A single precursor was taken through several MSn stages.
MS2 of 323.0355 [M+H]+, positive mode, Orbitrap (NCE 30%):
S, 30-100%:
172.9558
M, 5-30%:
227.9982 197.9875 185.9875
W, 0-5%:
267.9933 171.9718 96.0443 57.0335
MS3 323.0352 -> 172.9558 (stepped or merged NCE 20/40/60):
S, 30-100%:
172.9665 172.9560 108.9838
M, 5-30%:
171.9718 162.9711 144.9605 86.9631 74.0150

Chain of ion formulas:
C15H13Cl2N2O2+ -(C8H10N2O)-> C7H3Cl2O+
Q: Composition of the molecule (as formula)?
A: C15H12Cl2N2O2
Q: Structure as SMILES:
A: O=C(c1ccc(Cl)cc1Cl)N1CC(Oc2ccncc2)C1
